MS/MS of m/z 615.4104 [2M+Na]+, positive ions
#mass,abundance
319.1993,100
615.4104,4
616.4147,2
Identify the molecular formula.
C16H28N2O3
What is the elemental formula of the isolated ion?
C32H56N4NaO6+
How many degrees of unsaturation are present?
4
Which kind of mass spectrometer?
Bruker timsTOF Pro 2
Which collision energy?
stepped 20/40/60 eV
Collision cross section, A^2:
250.9
